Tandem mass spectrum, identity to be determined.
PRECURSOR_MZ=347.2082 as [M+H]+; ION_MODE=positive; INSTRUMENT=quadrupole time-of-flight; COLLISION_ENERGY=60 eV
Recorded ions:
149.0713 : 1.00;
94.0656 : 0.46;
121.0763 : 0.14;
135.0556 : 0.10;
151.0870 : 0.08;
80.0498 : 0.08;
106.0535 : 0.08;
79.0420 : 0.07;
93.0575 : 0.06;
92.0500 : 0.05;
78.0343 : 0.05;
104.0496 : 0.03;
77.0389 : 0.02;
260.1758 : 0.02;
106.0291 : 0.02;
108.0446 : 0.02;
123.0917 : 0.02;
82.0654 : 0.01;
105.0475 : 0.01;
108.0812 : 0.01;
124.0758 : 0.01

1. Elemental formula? C18H26N4O3
2. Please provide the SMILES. CN(C)c1ccc(C(=O)N2CCC(C3CCC(C(N)=O)O3)CC2)cn1
